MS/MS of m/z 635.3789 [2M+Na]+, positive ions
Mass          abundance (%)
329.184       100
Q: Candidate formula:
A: C17H26N2O3
Q: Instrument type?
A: Bruker timsTOF Pro 2
Q: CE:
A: stepped 20/40/60 eV
Q: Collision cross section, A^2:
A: 239.2
